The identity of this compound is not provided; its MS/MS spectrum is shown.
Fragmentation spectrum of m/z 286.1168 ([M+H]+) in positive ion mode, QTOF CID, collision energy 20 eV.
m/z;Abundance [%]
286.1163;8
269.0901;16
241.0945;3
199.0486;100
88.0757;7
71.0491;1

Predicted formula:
C13H14F3N3O
Translate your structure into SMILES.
CC(C)(CNc1ccc(C#N)c(C(F)(F)F)c1)C(N)=O
